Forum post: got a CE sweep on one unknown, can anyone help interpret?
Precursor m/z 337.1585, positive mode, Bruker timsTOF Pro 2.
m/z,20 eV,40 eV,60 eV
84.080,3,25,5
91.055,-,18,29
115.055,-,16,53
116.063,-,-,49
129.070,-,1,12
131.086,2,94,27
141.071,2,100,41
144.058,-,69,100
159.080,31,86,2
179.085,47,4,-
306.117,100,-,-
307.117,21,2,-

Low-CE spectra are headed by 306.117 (C16H20NO3S+); high-CE spectra are headed by 144.058 (C10H8O+).
So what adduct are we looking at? [M+H]+
Formula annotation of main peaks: 306.117 C16H20NO3S+; 159.080 C11H11O+; 144.058 C10H8O+; 141.071 C11H9+; 131.086 C10H11+; 129.070 C10H9+; 116.063 C9H8+; 115.055 C9H7+
Molecular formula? C17H24N2O3S
Structure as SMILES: CNS(=O)(=O)CC1CCCN1C(=O)C1CC1c1ccccc1C
